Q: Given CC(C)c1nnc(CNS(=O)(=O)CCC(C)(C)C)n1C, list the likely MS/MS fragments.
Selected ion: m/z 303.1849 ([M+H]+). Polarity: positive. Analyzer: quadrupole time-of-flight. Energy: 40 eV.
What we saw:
MZ = np.array([111.072, 126.091, 126.104, 138.103, 139.099, 153.114, 155.130, 303.186])
ab = np.array([254, 439, 1000, 989, 876, 620, 610, 425])
label = ["", "", "C6H12N3+", "C7H12N3+", "C6H11N4+", "C7H13N4+", "C7H15N4+", "C13H27N4O2S+"]
